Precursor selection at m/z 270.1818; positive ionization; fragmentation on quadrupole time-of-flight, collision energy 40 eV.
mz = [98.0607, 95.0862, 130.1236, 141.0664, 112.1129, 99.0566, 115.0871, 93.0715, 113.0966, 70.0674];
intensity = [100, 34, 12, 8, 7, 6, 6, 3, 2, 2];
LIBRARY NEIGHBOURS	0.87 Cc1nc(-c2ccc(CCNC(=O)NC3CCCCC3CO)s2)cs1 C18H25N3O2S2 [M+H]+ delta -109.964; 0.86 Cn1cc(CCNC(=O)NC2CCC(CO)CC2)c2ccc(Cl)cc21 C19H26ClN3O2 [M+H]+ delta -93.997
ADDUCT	[M+H]+
NEUTRAL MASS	269.1739
FORMULA	C13H23N3O3
PRECURSOR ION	C13H24N3O3+
GROUPS	lactam; urea
SMILES	CN1CC(NC(=O)NCC2CCC(C)(C)O2)CC1=O
NAME	1-[(5,5-dimethyloxolan-2-yl)methyl]-3-[(3S)-1-methyl-5-oxopyrrolidin-3-yl]urea
